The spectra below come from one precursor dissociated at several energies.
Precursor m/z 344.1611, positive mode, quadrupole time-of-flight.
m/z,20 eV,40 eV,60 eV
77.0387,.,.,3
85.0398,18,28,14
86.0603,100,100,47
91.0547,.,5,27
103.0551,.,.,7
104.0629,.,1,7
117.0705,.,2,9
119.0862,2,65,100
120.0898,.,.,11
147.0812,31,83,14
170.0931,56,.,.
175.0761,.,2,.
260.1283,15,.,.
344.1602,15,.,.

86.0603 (C4H8NO+) rules the low-energy spectrum, and 119.0862 (C9H11+) rules the high-energy one.
1. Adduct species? [M+H]+
2. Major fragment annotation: 260.1283 C15H18NO3+, 170.0931 C7H12N3O2+, 147.0812 C10H11O+, 119.0862 C9H11+, 91.0547 C7H7+, 86.0603 C4H8NO+, 85.0398 C3H5N2O+
3. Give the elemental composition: C18H21N3O4
4. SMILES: Cc1nnc(C2COCCN2C(=O)C2Cc3cc(C)c(C)cc3O2)o1
